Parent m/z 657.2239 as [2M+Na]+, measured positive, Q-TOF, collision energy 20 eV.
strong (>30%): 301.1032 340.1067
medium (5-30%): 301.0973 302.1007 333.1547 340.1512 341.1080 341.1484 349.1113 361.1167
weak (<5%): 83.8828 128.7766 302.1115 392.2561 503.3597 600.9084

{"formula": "C16H16FN3O3", "rdbe": "10"}
